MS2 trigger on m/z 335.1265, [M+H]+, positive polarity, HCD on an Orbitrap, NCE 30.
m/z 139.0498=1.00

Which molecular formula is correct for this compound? C16H19ClN4O2
Top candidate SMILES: COc1nn(C)cc1C(=O)N1CCN(c2ccccc2Cl)CC1
